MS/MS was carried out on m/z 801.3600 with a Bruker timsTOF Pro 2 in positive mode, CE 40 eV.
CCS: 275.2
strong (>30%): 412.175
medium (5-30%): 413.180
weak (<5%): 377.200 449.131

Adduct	[2M+Na]+
Formula	C22H23N5O2
